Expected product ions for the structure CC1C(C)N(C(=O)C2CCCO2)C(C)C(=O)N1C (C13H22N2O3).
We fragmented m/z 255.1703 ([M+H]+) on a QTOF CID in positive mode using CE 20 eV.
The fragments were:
|m/e|Intensity|label|
|---:|---:|---:|
|71.049|265|C4H7O+|
|86.097|160|C5H12N+|
|100.076|59|C5H10NO+|
|114.091|37|C6H12NO+|
|129.138|31|C7H17N2+|
|155.118|25|C8H15N2O+|
|157.134|999|C8H17N2O+|
|170.117|25|C9H16NO2+|
|184.134|73|C10H18NO2+|
|227.175|28|C12H23N2O2+|
|255.170|511|C13H23N2O3+|
CCS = 156.5
